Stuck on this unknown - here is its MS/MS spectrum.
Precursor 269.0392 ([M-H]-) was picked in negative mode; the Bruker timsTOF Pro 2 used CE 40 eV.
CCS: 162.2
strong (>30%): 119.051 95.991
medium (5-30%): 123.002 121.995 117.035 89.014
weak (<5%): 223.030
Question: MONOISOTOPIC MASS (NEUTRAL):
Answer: 270.0463
Question: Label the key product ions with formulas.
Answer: 123.002 C5H3N2S-, 121.995 C5H2N2S-, 119.051 C8H7O-, 117.035 C8H5O-, 95.991 C4H2NS-
Question: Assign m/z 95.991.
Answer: C4H2NS-
Question: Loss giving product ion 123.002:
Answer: C9H6O2
Question: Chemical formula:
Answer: C14H10N2O2S
Question: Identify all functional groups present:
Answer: amide; nitrile; benzene ring; thiophene
Question: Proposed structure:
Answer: N#Cc1ccsc1NC(=O)C1Cc2ccccc2O1
Question: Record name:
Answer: N-(3-cyanothiophen-2-yl)-2,3-dihydro-1-benzofuran-2-carboxamide
